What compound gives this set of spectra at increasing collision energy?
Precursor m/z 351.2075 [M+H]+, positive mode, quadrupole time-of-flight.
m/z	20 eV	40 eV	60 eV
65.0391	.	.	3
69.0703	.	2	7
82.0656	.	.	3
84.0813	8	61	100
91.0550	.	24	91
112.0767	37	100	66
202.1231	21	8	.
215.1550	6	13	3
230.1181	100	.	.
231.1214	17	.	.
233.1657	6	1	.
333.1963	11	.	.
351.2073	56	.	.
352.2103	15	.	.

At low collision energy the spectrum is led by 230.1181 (C14H16NO2+); at high energy, 84.0813 (C5H10N+) takes over.
formula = C22H26N2O2
smiles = Cc1ccc(C)c(NC(=O)C2CCCN(C(=O)Cc3ccccc3)C2)c1
name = N-(2,5-dimethylphenyl)-1-(2-phenylacetyl)piperidine-3-carboxamide
